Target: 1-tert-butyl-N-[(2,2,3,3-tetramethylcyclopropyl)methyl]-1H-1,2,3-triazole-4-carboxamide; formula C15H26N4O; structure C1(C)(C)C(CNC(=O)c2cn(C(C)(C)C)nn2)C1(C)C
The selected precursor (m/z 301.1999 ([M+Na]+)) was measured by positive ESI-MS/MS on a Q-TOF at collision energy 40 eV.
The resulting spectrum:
245.1361 (100) = C11H18N4NaO+
191.0886 (20) = C7H12N4NaO+
189.1359 (17)
301.1994 (7) = C15H26N4NaO+
194.0442 (3)
CCS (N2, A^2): 190.8
